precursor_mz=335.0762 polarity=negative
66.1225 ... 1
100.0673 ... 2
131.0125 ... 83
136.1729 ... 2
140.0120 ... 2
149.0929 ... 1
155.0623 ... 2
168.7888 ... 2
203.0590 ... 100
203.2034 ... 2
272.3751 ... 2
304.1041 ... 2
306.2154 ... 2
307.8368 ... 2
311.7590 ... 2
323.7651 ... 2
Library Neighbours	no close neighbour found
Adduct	[M-H]-
Neutral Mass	336.0834
Candidate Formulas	C15H11F3N4O2 (+0.2 ppm), C11H17ClN4O6 (-0.6 ppm), C7H19Cl2FN8S (+6.0 ppm), C15H17ClN4OS (+6.9 ppm); 97 CHNOPSFCl formulas within 10 ppm
Formula	C15H11F3N4O2
Fragments	203.0590 C9H7N4O2-; 131.0125 C6H2F3-
Smiles	O=C(NCCc1nnc(-c2ccco2)[nH]1)c1c(F)ccc(F)c1F
Instrument	Bruker timsTOF Pro 2
Collision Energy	40 eV
Ccs	183.0
